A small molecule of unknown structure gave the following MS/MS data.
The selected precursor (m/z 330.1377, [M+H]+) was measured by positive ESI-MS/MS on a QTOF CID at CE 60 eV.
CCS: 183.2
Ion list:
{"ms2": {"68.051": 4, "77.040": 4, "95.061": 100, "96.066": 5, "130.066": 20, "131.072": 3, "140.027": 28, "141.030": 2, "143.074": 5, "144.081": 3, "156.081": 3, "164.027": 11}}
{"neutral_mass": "329.1295", "precursor_ion": "C18H21ClN3O+", "fragments": "164.027 C9H7ClN+, 156.081 C11H10N+, 144.081 C10H10N+, 143.074 C10H9N+, 140.027 C7H7ClN+, 130.066 C9H8N+, 95.061 C5H7N2+, 77.040 C6H5+", "diagnostic_ions": "77.040 = phenyl", "formula": "C18H20ClN3O", "rdbe": "10", "groups": "amide; benzene ring; pyrazole; aryl chloride", "smiles": "Cn1cc(CC(=O)N2CC3(CCCC3)c3cccc(Cl)c32)cn1"}
